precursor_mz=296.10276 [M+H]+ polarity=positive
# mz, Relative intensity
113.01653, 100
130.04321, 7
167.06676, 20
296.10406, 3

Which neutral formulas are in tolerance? C14H15F2N3S (0.0 ppm), C10H18ClF4NO2 (-2.5 ppm), C10H19Cl2N5O (-4.0 ppm); 19 CHNOPSFCl formulas within 5 ppm. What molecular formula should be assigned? C14H15F2N3S. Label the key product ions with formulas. 167.06676 C10H9F2+; 130.04321 C4H8N3S+; 113.01653 C4H5N2S+. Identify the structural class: Tetralins. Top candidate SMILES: S=c1[nH]cc(CN)n1C1CCc2c(F)cc(F)cc2C1. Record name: Nepicastat. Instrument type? Orbitrap ID-X. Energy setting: NCE 30%.
